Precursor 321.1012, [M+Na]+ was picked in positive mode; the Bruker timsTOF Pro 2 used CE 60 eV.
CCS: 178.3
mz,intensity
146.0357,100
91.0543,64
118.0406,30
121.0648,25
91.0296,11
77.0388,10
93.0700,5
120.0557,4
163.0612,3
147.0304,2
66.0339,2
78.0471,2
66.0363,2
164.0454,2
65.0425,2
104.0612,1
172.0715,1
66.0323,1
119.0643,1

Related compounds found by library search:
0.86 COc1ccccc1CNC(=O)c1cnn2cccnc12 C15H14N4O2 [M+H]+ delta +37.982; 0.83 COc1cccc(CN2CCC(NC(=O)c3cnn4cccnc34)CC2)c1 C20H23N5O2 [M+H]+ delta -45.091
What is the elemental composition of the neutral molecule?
C17H15FN2O2
Assign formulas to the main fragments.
146.0357 C7H6FNNa+, 118.0406 C8H6O+, 93.0700 C7H9+, 91.0543 C7H7+, 77.0388 C6H5+
Elucidated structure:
CC(=O)N1c2ccccc2CC1C(=O)Nc1ccc(F)cc1
